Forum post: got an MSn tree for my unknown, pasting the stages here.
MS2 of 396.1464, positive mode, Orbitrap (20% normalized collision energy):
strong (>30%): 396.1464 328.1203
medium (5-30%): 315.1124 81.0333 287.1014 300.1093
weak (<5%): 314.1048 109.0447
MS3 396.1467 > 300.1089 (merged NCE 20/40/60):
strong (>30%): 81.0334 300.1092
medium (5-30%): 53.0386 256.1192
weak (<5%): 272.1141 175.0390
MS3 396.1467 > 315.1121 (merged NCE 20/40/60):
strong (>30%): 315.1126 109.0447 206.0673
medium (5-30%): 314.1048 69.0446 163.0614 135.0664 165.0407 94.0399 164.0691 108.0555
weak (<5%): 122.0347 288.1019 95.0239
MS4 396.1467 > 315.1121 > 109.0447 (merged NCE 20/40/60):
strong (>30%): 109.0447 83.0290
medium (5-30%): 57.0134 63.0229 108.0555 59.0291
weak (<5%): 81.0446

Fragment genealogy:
C20H19FN5O3+ -(C6H5F)-> C14H14N5O3+
Adduct	[M+H]+
Formula	C20H18FN5O3
Smiles	Cn1c(=O)n(Cc2ccccc2F)c(=O)c2c1nc1n2CCN1Cc1ccco1
